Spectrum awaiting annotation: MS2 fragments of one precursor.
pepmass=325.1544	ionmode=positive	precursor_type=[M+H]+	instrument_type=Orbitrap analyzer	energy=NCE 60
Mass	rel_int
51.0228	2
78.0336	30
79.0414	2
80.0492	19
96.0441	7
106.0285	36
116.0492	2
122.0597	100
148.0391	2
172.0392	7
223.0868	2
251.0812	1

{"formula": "C19H20N2O3", "smiles": "CCCCN1C(=O)C(O)(CC(=O)c2cccnc2)c2ccccc21"}
